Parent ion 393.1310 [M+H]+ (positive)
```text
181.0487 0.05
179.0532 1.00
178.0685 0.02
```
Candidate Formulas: C19H16N6O4 (+1.1 ppm), C19H24N2O3S2 (+2.3 ppm), C20H25O4PS (+6.6 ppm), C15H28Cl2F2N2OS (-7.7 ppm); 159 CHNOPSFCl formulas within 10 ppm
Formula: C19H24N2O3S2
Rdbe: 9
Smiles: CN(C)S(=O)(=O)c1ccccc1CNC(=O)c1cc2c(s1)CCCCC2
Instrument: Bruker timsTOF Pro 2
Collision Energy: 40 eV
Ccs: 194.5
